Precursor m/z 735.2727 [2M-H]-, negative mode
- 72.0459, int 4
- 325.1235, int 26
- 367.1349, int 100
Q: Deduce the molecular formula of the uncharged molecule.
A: C17H24N2O5S
Q: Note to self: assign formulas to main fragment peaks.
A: 72.0459 C3H6NO-
Q: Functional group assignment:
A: carboxylic acid, amide, morpholine, thiophene
Q: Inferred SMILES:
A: CCc1sc(C(=O)N2CCOC(CN(CC(=O)O)C(C)=O)C2)cc1C
Q: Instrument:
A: Bruker timsTOF Pro 2
Q: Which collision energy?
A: 20/40/60 eV combined
Q: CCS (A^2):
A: 254.6
